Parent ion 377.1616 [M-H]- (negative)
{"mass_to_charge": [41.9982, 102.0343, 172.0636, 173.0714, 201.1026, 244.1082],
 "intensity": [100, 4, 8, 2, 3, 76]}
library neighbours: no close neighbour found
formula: C21H22N4O3
fragments: 244.1082 C13H14N3O2-; 201.1026 C12H13N2O-; 172.0636 C10H8N2O-; 102.0343 C7H4N-; 41.9982 CNO-
smiles: CCOc1ncc(C)c2c1C(c1ccc(C#N)cc1OC)C(C(N)=O)=C(C)N2
name: Finerenone
instrument: Orbitrap ID-X, MSn scans merged into one pseudo-MS2
collision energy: merged NCE 15/20/40/60
